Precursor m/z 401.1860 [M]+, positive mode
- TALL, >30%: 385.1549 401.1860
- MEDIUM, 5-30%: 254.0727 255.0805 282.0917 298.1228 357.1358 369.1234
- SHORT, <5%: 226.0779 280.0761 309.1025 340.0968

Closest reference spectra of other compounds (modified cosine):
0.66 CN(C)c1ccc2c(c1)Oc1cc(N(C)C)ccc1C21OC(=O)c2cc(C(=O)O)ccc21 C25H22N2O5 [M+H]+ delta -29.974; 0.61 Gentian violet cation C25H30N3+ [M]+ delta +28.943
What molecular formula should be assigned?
C25H25N2O3+
Report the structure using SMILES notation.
COC(=O)c1ccccc1-c1c2ccc(=[N+](C)C)cc-2oc2cc(N(C)C)ccc12
Compound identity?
TMRM
Instrument:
Orbitrap ID-X, MSn scans merged into one pseudo-MS2
Which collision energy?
merged NCE 20/40/60/75
